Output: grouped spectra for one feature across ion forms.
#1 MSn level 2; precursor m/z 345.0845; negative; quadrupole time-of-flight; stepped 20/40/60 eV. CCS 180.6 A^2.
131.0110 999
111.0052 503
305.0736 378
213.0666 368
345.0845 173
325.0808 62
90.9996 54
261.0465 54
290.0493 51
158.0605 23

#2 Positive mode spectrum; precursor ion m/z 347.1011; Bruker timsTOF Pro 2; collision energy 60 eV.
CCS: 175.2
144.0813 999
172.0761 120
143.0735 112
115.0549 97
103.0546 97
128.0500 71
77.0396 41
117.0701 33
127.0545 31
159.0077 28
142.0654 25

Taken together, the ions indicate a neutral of 346.0918 from 345.0845 as [M-H]-, 346.0938 from 347.1011 as [M+H]+.
Formula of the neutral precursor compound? C18H13F3N2O2. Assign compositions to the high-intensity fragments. from the [M-H]- precursor, 325.0808 C18H11F2N2O2-, 305.0736 C18H10FN2O2-, 213.0666 C12H9N2O2-, 131.0110 C6H2F3-, 111.0052 C6HF2-. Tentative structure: c1cc(F)c(F)c(F)c1C(=O)NCc1cc2ccccc2n(C)c1=O. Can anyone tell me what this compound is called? 2,3,4-trifluoro-N-[(1-methyl-2-oxo-1,2-dihydroquinolin-3-yl)methyl]benzamide.
